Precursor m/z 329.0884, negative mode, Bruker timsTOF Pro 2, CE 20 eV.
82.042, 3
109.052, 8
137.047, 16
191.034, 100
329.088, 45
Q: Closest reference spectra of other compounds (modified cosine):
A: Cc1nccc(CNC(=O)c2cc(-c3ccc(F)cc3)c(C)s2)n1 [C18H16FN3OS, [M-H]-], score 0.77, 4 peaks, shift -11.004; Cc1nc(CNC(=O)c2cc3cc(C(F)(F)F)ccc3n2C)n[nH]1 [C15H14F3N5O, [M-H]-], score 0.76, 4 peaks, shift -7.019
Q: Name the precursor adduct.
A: [M-H]-
Q: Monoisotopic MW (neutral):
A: 330.0951
Q: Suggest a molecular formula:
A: C16H15FN4OS
Q: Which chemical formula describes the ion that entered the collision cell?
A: C16H14FN4OS-
Q: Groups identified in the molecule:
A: amide, benzene ring, thiophene, aryl fluoride
Q: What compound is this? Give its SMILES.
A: Cc1sc(C(=O)NCc2ncnn2C)cc1-c1ccc(F)cc1
